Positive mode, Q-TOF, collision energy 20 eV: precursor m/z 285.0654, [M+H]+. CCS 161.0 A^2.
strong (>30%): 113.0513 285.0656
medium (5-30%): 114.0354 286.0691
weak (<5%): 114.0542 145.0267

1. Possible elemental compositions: C10H10ClFN6O (-2.6 ppm), C13H8F4N2O (+3.0 ppm), C16H13O3P (-7.4 ppm); 48 CHNOPSFCl formulas within 10 ppm
2. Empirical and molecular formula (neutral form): C13H8F4N2O
3. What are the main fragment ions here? 113.0513 C5H6FN2+
4. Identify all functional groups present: amide, benzene ring, pyridine, aryl fluoride
5. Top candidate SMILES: O=C(Cc1cc(F)c(F)cc1F)Nc1ccncc1F
6. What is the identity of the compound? N-(3-fluoropyridin-4-yl)-2-(2,4,5-trifluorophenyl)acetamide
